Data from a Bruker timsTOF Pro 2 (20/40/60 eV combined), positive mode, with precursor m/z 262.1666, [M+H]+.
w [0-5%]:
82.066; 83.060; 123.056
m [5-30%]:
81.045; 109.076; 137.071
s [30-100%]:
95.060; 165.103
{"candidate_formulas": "C13H19N5O (+1.4 ppm), C10H20FN5O2 (-3.0 ppm), C11H24N3O2P (-4.9 ppm); 7 CHNOPSFCl formulas within 10 ppm", "formula": "C13H19N5O", "precursor_ion": "C13H20N5O+", "fragments": "165.103 C9H13N2O+, 137.071 C7H9N2O+, 109.076 C6H9N2+, 95.060 C5H7N2+, 83.060 C4H7N2+, 82.066 C5H8N+, 81.045 C4H5N2+", "smiles": "Cn1cc(C2OCCCC2NCc2cc[nH]n2)cn1"}
